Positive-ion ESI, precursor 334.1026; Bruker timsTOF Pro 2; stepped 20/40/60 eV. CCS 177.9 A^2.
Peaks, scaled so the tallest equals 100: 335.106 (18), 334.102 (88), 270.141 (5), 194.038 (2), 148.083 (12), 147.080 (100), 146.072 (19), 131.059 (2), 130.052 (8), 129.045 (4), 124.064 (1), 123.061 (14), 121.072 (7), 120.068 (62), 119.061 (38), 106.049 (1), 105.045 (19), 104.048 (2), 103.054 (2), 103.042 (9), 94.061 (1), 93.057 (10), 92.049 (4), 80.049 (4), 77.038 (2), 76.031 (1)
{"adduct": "[M+H]+", "formula": "C16H16FN3O2S", "smiles": "c1cc(C)c(F)cc1CS(=O)(=O)Nc1cc2cn[nH]c2cc1C"}
